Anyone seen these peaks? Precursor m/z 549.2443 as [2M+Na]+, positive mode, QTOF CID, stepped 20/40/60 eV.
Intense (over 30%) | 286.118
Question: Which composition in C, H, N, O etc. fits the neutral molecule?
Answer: C13H17N3O3
Question: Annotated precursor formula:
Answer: C26H34N6NaO6+
